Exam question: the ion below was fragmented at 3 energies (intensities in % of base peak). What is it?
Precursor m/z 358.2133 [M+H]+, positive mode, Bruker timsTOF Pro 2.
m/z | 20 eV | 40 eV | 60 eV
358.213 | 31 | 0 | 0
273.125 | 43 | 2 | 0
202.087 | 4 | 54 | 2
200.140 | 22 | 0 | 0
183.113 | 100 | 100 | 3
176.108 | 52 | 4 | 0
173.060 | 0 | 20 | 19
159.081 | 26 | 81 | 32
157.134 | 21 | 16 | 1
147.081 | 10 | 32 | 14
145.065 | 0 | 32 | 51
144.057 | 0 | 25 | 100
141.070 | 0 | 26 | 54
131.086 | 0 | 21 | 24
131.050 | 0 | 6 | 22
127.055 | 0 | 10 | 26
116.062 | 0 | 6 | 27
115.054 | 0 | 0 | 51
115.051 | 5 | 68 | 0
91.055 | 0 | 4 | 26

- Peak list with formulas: 273.125 C15H17N2O3+, 202.087 C12H12NO2+, 200.140 C9H18N3O2+, 183.113 C9H15N2O2+, 176.108 C11H14NO+, 173.060 C11H9O2+, 159.081 C11H11O+, 157.134 C8H17N2O+
- Chemical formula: C20H27N3O3
- SMILES: O=C(CCNC(=O)N1CC=C(c2ccc(O)cc2)CC1)NC1CCCC1
- Title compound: N-cyclopentyl-3-{[4-(4-hydroxyphenyl)-1,2,3,6-tetrahydropyridine-1-carbonyl]amino}propanamide
